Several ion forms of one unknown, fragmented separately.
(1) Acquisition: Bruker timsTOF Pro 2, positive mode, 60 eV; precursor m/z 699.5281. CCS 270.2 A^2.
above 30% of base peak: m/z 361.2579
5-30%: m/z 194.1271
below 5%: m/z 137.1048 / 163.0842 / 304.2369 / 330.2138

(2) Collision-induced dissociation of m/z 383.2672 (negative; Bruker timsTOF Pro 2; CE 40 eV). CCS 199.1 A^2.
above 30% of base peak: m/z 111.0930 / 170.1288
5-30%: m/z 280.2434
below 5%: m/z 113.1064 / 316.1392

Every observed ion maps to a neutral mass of 338.2694 from 699.5281 as [2M+Na]+, 338.2690 from 383.2672 as [M+HCOO]-.
MolecularFormula: C18H34N4O2
Fragment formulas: from the [M+HCOO]- precursor, 170.1288 C8H16N3O-; 113.1064 C6H13N2-; 111.0930 C6H11N2-
Predicted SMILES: CCC1CCCCC1CNC(=O)N1CCCCC1CNC(=O)NC
Identity: N-[(2-ethylcyclohexyl)methyl]-2-{[(methylcarbamoyl)amino]methyl}piperidine-1-carboxamide
